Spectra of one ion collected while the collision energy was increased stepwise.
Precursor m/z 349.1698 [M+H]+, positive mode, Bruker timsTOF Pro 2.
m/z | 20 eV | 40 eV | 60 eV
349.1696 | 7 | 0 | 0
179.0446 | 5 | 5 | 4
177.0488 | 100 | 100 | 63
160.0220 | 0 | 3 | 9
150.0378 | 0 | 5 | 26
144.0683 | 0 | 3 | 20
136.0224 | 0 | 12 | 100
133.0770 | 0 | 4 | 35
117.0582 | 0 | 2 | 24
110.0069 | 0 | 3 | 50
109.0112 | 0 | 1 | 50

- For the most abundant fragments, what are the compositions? 177.0488 C9H9N2S+; 144.0683 C9H8N2+; 133.0770 C8H9N2+
- Determine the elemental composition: C17H24N4O2S
- Identify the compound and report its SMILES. CCOC(=O)NC1CCCN(Cc2cn(C)nc2-c2cccs2)C1
